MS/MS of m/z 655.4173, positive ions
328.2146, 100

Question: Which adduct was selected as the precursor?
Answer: [2M+H]+
Question: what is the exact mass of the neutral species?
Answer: 327.2059
Question: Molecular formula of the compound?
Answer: C18H25N5O
Question: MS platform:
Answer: Bruker timsTOF Pro 2
Question: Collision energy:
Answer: 40 eV
Question: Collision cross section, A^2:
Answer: 252.1
